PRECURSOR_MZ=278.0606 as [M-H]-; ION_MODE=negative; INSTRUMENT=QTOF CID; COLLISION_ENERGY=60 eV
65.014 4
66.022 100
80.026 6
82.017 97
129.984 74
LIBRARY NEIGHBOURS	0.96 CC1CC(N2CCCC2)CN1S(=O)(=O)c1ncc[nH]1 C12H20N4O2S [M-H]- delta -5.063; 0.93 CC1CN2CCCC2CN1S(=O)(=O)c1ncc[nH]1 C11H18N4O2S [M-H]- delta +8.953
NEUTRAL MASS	279.0678
FORMULA	C12H13N3O3S
RDBE	8
SMILES	CC1CN(S(=O)(=O)c2cn[nH]c2)c2ccccc2O1
NAME	2-methyl-4-(1H-pyrazole-4-sulfonyl)-3,4-dihydro-2H-1,4-benzoxazine
